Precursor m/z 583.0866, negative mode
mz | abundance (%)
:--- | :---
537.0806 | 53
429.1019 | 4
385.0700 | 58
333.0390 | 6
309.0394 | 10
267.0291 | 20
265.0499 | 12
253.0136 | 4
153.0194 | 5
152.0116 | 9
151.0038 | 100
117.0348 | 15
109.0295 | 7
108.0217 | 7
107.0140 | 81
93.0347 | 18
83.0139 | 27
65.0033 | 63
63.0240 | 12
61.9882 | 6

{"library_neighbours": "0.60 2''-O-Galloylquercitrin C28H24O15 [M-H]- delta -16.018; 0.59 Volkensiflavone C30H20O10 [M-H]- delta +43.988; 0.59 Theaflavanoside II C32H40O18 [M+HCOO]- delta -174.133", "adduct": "[M+HCOO]-", "formula": "C30H18O10", "fragments": "537.0806 C30H17O10-, 385.0700 C23H13O6-, 267.0291 C15H7O5-, 151.0038 C7H3O4-, 93.0347 C6H5O-", "diagnostic_ions": "151.0038 = flavonoid A-ring RDA ion (1,3A-)", "np_class": "Shikimates and Phenylpropanoids > Flavonoids", "name": "3,8'-Biapigenin", "smiles": "Oc1cc(O)cc2oc(-c3ccc(O)cc3)c(-c3c(O)cc(O)c4c(=O)cc(-c5ccc(O)cc5)oc34)c(=O)c12", "instrument": "Orbitrap ID-X, MSn scans merged into one pseudo-MS2", "collision_energy": "merged NCE 15/20/40/60"}
